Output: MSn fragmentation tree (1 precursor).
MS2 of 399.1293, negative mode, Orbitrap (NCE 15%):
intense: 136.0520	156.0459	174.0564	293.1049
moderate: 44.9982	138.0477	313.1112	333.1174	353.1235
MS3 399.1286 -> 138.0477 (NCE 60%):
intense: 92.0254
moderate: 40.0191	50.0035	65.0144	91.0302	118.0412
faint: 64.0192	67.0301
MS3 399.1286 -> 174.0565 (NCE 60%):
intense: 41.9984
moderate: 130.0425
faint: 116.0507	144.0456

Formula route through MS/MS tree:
C17H18F3N4O4- -(C11H13F2NO4)-> C6H5FN3-
C17H18F3N4O4- -(C7H10F3N3O2)-> C10H8NO2-
ADDUCT	[M+HCOO]-
FORMULA	C16H17F3N4O2
SMILES	n1(CC(F)(F)F)ccnc1CNC(=O)NC1c2ccccc2CC1O
